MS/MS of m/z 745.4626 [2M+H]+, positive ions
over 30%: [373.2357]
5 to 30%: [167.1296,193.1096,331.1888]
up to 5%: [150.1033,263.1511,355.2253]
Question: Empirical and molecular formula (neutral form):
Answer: C19H28N6O2
Question: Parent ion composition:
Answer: C38H57N12O4+
Question: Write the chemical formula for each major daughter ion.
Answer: 373.2357 C19H29N6O2+; 331.1888 C16H23N6O2+; 193.1096 C9H13N4O+; 167.1296 C8H15N4+
Question: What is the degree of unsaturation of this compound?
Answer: 9
Question: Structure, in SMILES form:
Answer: CC(C)n1nccc1C1OCCC1C(=O)NCc1nnc(C2CCC2)n1C
Question: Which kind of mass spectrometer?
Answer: Bruker timsTOF Pro 2
Question: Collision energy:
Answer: stepped 20/40/60 eV
Question: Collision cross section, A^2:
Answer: 264.4
